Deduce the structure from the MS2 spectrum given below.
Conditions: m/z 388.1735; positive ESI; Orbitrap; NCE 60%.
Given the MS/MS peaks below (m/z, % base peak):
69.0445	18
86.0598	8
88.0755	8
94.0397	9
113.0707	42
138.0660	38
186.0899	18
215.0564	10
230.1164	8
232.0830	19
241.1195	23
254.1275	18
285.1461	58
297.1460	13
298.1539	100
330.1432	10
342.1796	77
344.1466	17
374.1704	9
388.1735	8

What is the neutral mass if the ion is [M+H]+? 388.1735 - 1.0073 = 387.1662 Da.
Filtering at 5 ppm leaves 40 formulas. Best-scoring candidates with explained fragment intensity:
C17H21N7O4 +1.9 ppm, 100%
C13H26FN3O9 +2.4 ppm, 91%
C17H29N3O3S2 +3.1 ppm, 88%
C13H25F3N5O3P +3.9 ppm, 96%
Final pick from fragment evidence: C17H21N7O4, at +1.9 ppm, RDBE 11.
Peak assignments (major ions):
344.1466 C15H18N7O3+, loss of C2H4O
342.1796 C17H22N6O2+, loss of a nitro radical (NO2)
297.1460 C15H17N6O+, loss of C2H5NO3
285.1461 C14H17N6O+, loss of C3H5NO3
241.1195 C12H13N6+, loss of C5H9NO4
232.0830 C10H10N5O2+, loss of C7H12N2O2
86.0598 C4H8NO+, loss of C13H14N6O3
Structural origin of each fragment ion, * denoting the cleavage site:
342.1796 *c1ccc(Nc2nc(N3CCOCC3)nc(N3CCOCC3)n2)cc1
Pretty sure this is O=[N+]([O-])c1ccc(Nc2nc(N3CCOCC3)nc(N3CCOCC3)n2)cc1 - formula checks out as C17H21N7O4.
